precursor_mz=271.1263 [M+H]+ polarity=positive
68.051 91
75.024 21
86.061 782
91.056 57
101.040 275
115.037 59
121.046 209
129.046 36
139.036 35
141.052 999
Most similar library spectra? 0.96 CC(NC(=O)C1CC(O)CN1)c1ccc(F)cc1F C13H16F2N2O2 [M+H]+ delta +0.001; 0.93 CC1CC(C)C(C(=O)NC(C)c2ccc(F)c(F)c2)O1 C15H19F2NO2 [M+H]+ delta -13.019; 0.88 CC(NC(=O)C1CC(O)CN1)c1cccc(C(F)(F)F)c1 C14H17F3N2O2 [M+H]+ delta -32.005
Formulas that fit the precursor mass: C15H20ClFO (+1.3 ppm), C8H22N4O2S2 (+2.2 ppm), C13H16F2N2O2 (+3.8 ppm), C13H19FN2OS (-4.4 ppm), C10H23ClN2O2S (+7.9 ppm); 22 CHNOPSFCl formulas within 10 ppm
Suggest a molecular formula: C13H16F2N2O2
Fragment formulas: 141.052 C8H7F2+, 139.036 C8H5F2+, 115.037 C6H5F2+, 86.061 C4H8NO+, 68.051 C4H6N+
Annotated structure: c1cc(C(C)NC(=O)C2CC(O)CN2)cc(F)c1F
Instrument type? Bruker timsTOF Pro 2
Which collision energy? 40 eV
CCS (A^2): 166.4
